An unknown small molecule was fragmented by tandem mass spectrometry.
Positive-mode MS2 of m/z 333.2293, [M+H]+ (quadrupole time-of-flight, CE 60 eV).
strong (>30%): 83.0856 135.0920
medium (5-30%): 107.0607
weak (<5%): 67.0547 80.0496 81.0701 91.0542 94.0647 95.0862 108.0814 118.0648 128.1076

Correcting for [M+H]+, the parent compound comes out at 333.2293 - 1.0073 = 332.2220 Da.
10 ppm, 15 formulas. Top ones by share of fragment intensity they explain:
C11H28N10S +0.3 ppm, 99%
C18H28N4O2 +2.4 ppm, 100%
C13H26F2N8 -8.5 ppm, 99%
C23H28N2 -9.7 ppm, 99%
C16H27F3N4 +9.8 ppm, 99%
Anyone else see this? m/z 128.1076 fits C7H14NO+ from C18H28N4O2 but nothing from C23H28N2.
C18H28N4O2 was retained as the molecular formula: +2.4 ppm, RDBE 7, best fragment agreement.
Given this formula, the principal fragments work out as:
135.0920 C8H11N2+, loss of C10H18N2O2
108.0814 C7H10N+, loss of C11H19N3O2
107.0607 C6H7N2+, loss of C12H22N2O2
83.0856 C6H11+, loss of C12H18N4O2
81.0701 C6H9+, loss of C12H20N4O2
Verdict: O=C(CCNC(=O)C1CCCCC1)NCc1[nH]nc2c1CCCC2 (formula C18H28N4O2).
